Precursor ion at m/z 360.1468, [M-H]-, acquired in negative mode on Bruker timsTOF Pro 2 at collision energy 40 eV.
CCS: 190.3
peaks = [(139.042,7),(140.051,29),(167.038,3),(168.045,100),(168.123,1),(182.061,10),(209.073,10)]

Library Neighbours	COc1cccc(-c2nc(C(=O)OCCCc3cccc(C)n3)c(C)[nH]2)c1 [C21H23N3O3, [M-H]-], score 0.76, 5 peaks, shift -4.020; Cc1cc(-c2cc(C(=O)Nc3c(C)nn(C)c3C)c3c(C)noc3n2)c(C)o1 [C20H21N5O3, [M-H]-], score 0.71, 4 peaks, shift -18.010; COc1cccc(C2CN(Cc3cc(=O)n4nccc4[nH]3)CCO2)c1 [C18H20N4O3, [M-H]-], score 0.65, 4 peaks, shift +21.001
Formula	C20H19N5O2
Precursor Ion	C20H18N5O2-
Groups	amide; benzene ring; pyridine; pyrazole
Smiles	Cc1noc2nc(-c3ccccc3)cc(C(=O)NCCCn3cccn3)c12
Name	3-methyl-6-phenyl-N-[3-(1H-pyrazol-1-yl)propyl]-[1,2]oxazolo[5,4-b]pyridine-4-carboxamide
